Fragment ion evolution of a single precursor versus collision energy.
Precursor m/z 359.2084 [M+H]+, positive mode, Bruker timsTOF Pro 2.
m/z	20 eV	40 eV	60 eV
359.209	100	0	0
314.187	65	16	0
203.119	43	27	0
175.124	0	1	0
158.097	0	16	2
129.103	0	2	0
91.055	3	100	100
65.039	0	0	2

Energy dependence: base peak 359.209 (C19H27N4O3+) at low CE -> 91.055 (C7H7+) at high CE.
Peak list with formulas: 314.187 C18H24N3O2+; 203.119 C12H15N2O+; 158.097 C11H12N+; 91.055 C7H7+
Top-ranked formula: C19H26N4O3
SMILES: CN1CCN(C(=O)C2CCC(C(N)=O)N2Cc2ccccc2)CCC1=O
